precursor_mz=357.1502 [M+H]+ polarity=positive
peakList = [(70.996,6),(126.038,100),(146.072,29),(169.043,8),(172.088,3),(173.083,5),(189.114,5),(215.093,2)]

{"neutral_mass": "356.1419", "formula": "C17H20N6OS", "smiles": "CCc1nc(CNC(=O)N2CCN(c3ncccc3C#N)CC2)cs1", "name": "4-(3-cyanopyridin-2-yl)-N-[(2-ethyl-1,3-thiazol-4-yl)methyl]piperazine-1-carboxamide", "instrument": "Bruker timsTOF Pro 2", "collision_energy": "40 eV", "ccs": "186.2"}
